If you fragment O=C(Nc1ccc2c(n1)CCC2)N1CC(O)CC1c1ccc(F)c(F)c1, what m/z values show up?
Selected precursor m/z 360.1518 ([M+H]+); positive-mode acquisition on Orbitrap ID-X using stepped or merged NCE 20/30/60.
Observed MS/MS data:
strong (>30%): 136.0756 161.0709 [C9H9N2O+]
medium (5-30%): 135.0916 [C8H11N2+] 165.0511 [C10H7F2+] 182.0777 [C10H10F2N+] 200.0883 [C10H12F2NO+] 220.1083 [C11H14N3O2+] 360.1518 [C19H20F2N3O2+]
weak (<5%): 60.0443 [C2H6NO+] 91.0541 [C7H7+] 173.0511 [C10H6FN2+] 202.0976 [C11H12N3O+]
